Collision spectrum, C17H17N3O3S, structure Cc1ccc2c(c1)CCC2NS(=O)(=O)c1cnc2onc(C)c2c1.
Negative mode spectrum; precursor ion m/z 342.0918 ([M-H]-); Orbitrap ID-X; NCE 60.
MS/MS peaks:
41.9981 = 26; 61.9701 = 6 NOS-; 63.9620 = 45 O2S-; 64.0188 = 10; 64.9698 = 6 HO2S-; 65.0028 = 5; 65.9981 = 8; 66.0344 = 5; 77.9651 = 4 NO2S-; 89.0141 = 5 C5HN2-; 94.0294 = 6; 106.0168 = 11; 118.0168 = 100 C6H2N2O-; 119.0247 = 22 C6H3N2O-; 121.0039 = 9; 133.0403 = 4 C7H5N2O-; 134.0117 = 11; 144.0814 = 11 C10H10N-; 148.0511 = 4; 212.0130 = 5 C7H6N3O3S-
